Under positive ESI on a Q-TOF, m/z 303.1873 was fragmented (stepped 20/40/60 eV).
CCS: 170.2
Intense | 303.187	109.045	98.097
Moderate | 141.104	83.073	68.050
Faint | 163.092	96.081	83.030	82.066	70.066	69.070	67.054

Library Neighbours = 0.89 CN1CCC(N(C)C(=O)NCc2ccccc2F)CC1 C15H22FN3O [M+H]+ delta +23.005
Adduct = [M+H-H2O]+
Formula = C18H25FN2O2
Precursor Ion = C18H24FN2O+
Rdbe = 7
Smiles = CN(CC(O)C1CC1)C(=O)NCC1(c2ccc(F)cc2)CCC1
Name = 3-(2-cyclopropyl-2-hydroxyethyl)-1-{[1-(4-fluorophenyl)cyclobutyl]methyl}-3-methylurea
